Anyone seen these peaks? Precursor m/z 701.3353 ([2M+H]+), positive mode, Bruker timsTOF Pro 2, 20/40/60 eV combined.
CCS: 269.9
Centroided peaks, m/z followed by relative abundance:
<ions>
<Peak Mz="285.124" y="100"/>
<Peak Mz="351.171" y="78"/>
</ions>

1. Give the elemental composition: C21H22N2O3
2. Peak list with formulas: 351.171 C21H23N2O3+; 285.124 C16H17N2O3+
3. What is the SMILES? COc1cc(C)ccc1Oc1ccc(NC(=O)C2CC3C=CC2C3)cn1
4. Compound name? N-[6-(2-methoxy-4-methylphenoxy)pyridin-3-yl]bicyclo[2.2.1]hept-5-ene-2-carboxamide
